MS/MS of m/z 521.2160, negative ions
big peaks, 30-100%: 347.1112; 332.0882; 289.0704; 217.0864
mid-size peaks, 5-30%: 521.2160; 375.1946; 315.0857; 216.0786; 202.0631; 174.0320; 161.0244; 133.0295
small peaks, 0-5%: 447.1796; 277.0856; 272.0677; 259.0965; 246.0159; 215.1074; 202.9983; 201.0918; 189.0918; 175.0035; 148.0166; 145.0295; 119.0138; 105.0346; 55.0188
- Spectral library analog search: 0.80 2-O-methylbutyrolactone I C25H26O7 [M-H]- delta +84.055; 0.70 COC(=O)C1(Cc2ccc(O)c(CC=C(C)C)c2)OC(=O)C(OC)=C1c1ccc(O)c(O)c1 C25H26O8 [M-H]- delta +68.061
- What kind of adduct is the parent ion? [M-H]-
- Neutral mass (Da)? 522.2254
- Formula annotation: C30H34O8
- Top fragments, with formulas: 347.1112 C18H19O7-, 289.0704 C15H13O6-, 217.0864 C13H13O3-
- Class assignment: Phenols / Benzenediols
- Which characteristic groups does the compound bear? ester, lactone, phenol, methoxy, benzene ring, prenyl
- Candidate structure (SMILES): c1(CC2(C(=O)OC)OC(=O)C(OC)=C2c2cc(O)c(O)c(CC=C(C)C)c2)ccc(O)c(CC=C(C)C)c1
- MS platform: Orbitrap ID-X, MSn scans merged into one pseudo-MS2
- CE: merged NCE 20/30/40/60
